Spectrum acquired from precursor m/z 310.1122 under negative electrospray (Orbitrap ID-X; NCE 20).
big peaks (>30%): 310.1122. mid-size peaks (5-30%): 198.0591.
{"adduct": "[M-H]-", "formula": "C15H21NO4S", "rdbe": "6", "smiles": "CC(C)c1ccc(S(=O)(=O)NC2CCC(C(=O)O)C2)cc1"}
